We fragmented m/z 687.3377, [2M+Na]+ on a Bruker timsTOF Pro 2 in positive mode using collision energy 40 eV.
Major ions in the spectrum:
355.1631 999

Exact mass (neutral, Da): 332.1736
Formula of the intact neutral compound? C18H24N2O4
Inferred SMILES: c1(CNC(=O)N2CCCC(CC(=O)O)C2)cccc2c1CCOC2
Which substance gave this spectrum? 2-(1-{[(3,4-dihydro-1H-2-benzopyran-5-yl)methyl]carbamoyl}piperidin-3-yl)acetic acid
